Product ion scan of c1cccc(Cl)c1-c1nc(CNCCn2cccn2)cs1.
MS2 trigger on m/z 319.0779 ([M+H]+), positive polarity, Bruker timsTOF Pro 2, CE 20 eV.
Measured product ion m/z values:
{207.999=999 251.041=317 276.036=150 319.078=507}
